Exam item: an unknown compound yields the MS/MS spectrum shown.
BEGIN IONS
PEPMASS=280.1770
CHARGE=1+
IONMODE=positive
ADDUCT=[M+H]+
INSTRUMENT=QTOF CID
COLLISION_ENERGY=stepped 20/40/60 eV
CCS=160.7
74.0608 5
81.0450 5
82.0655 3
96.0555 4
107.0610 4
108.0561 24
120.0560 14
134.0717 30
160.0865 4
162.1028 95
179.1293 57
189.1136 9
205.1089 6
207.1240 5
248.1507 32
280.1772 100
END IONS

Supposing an [M+H]+ ion, M works out to 280.1770 - 1.0073 = 279.1697 Da.
My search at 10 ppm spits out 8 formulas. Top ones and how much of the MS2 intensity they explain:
C13H21N5O2 +0.7 ppm, 100%
C13H29NOS2 +2.4 ppm, 16%
C11H26N3O3P -5.2 ppm, 38%
C12H25NO6 +5.5 ppm, 38%
Evidence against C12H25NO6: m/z 81.0450 is matched only by C4H5N2+ from C13H21N5O2.
Chosen: C13H21N5O2. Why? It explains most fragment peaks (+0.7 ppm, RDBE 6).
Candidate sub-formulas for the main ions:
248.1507 C12H18N5O+, loss of methanol (CH4O)
189.1136 C10H13N4+, loss of C3H9NO2
179.1293 C9H15N4+, loss of C4H7NO2
162.1028 C9H12N3+, loss of C4H10N2O2
134.0717 C7H8N3+, loss of C6H14N2O2
120.0560 C6H6N3+, loss of C7H16N2O2
108.0561 C5H6N3+, loss of C8H16N2O2
Pretty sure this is NC(COC)C(=O)NC1CCCN(c2cccnn2)C1 - formula checks out as C13H21N5O2.
